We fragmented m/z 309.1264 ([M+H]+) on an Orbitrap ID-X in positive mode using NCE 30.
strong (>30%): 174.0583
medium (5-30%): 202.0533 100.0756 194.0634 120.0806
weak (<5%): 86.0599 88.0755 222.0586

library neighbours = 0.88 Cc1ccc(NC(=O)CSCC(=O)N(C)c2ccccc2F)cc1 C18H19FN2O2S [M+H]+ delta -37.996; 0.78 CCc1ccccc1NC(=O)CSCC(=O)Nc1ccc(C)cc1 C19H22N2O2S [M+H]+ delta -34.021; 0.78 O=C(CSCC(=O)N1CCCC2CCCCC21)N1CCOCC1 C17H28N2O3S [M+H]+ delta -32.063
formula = C15H20N2O3S
rdbe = 7
groups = amide, thioether, benzene ring, morpholine
smiles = Cc1ccc(NC(=O)CSCC(=O)N2CCOCC2)cc1
